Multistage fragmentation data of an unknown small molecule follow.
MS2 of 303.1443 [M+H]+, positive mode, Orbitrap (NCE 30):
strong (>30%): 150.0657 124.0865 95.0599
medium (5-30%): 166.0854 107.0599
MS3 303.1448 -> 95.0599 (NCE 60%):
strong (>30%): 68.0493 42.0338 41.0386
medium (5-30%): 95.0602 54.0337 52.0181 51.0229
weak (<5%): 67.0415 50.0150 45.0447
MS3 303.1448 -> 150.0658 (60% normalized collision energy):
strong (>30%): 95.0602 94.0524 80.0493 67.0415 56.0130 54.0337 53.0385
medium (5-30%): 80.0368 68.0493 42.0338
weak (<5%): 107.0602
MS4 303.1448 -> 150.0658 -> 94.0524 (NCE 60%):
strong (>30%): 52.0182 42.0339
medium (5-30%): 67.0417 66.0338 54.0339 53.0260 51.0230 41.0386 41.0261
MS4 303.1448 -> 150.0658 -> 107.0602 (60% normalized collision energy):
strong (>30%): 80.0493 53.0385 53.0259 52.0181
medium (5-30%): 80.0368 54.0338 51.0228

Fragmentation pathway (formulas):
C15H19N4O3+ -(C10H12N2O3)-> C5H7N2+
C15H19N4O3+ -(C8H11NO2)-> C7H8N3O+ -(C2H2NO)-> C5H6N2+
C15H19N4O3+ -(C8H11NO2)-> C7H8N3O+ -(CHNO)-> C6H7N2+
Give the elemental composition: C15H18N4O3. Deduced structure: COc1ccc(NC(=O)N2CCc3nc[nH]c3C2)cc1OC. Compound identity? N-(3,4-DIMETHOXYPHENYL)-1H,4H,5H,6H,7H-IMIDAZO[4,5-C]PYRIDINE-5-CARBOXAMIDE.
